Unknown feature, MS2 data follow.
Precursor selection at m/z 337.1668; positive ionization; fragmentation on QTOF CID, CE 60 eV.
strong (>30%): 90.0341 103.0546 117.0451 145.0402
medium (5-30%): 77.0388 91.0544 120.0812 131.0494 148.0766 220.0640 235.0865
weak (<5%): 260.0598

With [M+H]+ as the ion type, we get M = 337.1668 - 1.0073 = 336.1595.
Formula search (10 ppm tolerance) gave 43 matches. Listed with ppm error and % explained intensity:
C16H21FN4O3 -0.7 ppm, 97%
C17H25N2O3P -2.2 ppm, 97%
C19H20N4O2 +2.7 ppm, 98%
C18H25ClN2O2 -2.8 ppm, 97%
C12H17FN10O +7.3 ppm, 99%
Result: C19H20N4O2 (+2.7 ppm, RDBE 12). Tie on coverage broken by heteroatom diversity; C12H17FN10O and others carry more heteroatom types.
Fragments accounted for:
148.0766 C9H10NO+, loss of C10H11N3O
145.0402 C8H5N2O+, loss of C11H16N2O
117.0451 C7H5N2+, loss of C12H16N2O2
103.0546 C8H7+, loss of C11H14N4O2
91.0544 C7H7+, loss of C12H14N4O2; benzyl/tropylium
Annotation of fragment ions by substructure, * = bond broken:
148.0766 *c1cccc(C(=O)N(C)C)c1
145.0402 *C(=O)c1cccc2cn[nH]c12
117.0451 *c1cccc2cn[nH]c12
103.0546 *CCc1cccc(*)c1
Name: N-{2-[3-(dimethylcarbamoyl)phenyl]ethyl}-1H-indazole-7-carboxamide; Formula: C19H20N4O2; SMILES: CN(C)C(=O)c1cccc(CCNC(=O)c2cccc3cn[nH]c23)c1
